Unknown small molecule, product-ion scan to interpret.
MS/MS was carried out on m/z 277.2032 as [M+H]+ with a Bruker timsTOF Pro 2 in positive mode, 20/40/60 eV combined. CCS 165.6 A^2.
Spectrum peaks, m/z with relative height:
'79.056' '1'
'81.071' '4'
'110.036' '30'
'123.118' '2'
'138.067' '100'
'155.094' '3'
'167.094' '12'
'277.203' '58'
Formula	C15H24N4O
Smiles	CCn1nc(C)c(C(=O)N2CCC(C)C3(CCC3)C2)n1
Name	6-(2-ethyl-5-methyl-2H-1,2,3-triazole-4-carbonyl)-9-methyl-6-azaspiro[3.5]nonane
